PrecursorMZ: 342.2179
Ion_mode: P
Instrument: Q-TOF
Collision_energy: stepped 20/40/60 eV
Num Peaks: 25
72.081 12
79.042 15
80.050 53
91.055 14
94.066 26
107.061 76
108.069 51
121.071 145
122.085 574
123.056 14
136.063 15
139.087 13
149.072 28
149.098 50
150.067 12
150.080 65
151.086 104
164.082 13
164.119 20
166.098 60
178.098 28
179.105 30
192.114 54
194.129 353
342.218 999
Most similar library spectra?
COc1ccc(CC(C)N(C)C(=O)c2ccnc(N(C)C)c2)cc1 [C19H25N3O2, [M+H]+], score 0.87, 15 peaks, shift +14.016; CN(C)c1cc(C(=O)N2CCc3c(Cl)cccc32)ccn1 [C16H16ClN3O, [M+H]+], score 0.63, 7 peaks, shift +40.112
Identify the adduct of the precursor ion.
[M+H]+
Anyone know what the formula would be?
C20H27N3O2
Fragment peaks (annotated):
194.129 C10H16N3O+, 151.086 C8H11N2O+, 122.085 C7H10N2+
Propose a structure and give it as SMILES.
c1(OC)ccc(CC(C)N(CC)C(=O)c2ccnc(N(C)C)c2)cc1
